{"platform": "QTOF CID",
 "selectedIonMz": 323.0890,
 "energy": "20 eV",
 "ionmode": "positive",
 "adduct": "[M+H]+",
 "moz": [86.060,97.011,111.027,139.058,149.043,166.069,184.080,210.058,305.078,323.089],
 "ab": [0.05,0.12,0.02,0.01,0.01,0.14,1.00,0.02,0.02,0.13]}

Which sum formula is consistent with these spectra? C15H18N2O2S2
Predicted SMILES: CC1CN(C(=O)NCc2ccsc2)CC(c2ccsc2)O1
